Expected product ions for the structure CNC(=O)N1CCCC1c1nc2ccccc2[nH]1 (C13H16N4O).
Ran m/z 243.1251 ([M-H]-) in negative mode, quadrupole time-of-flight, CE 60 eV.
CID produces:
<peaks>
#1 117.0455=446
#2 130.0529=64
#3 131.0611=109
#4 142.0415=999
#5 157.0779=22
#6 158.0725=115
#7 186.1026=22
</peaks>
